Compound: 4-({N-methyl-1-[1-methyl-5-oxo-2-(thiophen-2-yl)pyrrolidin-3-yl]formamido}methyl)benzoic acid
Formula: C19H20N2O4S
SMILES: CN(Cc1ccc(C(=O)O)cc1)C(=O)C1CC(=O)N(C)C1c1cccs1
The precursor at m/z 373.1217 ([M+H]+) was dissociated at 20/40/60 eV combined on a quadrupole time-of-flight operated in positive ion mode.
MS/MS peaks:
pk 373.123 145 [C19H21N2O4S+]
pk 355.112 205 [C19H19N2O3S+]
pk 208.043 999 [C10H10NO2S+]
pk 180.048 323 [C9H10NOS+]
pk 135.045 669 [C8H7O2+]
pk 126.038 868 [C6H8NS+]
pk 123.027 443 [C7H7S+]
pk 107.050 364 [C7H7O+]
